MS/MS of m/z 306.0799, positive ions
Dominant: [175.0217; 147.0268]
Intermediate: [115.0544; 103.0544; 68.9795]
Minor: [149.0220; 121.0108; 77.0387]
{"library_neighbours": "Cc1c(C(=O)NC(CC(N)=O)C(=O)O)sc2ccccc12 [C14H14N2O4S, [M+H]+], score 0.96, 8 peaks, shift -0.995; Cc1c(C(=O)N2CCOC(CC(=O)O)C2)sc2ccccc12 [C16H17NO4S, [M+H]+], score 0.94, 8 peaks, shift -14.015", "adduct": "[M+H]+", "neutral_mass": "305.0722", "formula": "C15H15NO4S", "fragments": "175.0217 C10H7OS+; 147.0268 C9H7S+; 77.0387 C6H5+", "diagnostic_ions": "77.0387 = phenyl", "smiles": "Cc1c(C(=O)N2CCOC(C(=O)O)C2)sc2ccccc12", "instrument": "Bruker timsTOF Pro 2", "collision_energy": "60 eV", "ccs": "164.4"}
